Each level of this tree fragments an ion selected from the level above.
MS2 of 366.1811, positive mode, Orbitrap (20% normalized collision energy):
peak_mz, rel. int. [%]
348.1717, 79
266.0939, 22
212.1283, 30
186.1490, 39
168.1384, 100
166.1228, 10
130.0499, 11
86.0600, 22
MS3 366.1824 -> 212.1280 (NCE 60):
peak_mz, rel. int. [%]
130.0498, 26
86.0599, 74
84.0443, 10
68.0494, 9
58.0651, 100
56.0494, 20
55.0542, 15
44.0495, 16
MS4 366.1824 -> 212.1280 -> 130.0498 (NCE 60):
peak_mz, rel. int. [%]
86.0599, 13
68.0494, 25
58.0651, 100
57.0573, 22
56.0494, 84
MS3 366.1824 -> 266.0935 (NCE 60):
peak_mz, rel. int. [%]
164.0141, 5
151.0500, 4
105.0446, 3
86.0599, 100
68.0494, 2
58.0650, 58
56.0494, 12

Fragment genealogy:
C18H25FN3O4+ -(C7H7FN2O)-> C11H18NO3+
C18H25FN3O4+ -(C6H12O)-> C12H13FN3O3+
The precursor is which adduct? [M+H]+. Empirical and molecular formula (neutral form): C18H24FN3O4. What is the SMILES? NC(=O)c1cc(NC(=O)N2CCOCC2C2CCCCC2O)ccc1F.
